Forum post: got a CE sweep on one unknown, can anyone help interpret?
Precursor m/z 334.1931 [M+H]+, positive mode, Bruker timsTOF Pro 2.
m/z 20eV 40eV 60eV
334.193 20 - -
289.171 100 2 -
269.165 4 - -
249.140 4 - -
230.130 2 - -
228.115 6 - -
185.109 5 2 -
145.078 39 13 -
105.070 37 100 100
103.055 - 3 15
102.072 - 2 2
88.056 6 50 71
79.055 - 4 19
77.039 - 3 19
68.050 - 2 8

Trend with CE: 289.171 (C17H22FN2O+) dominant early, 105.070 (C8H9+) dominant late.
Formula	C18H24FN3O2
Smiles	Cc1ccc(CN(C(=O)CN2CC(F)CC2C(N)=O)C2CC2)cc1
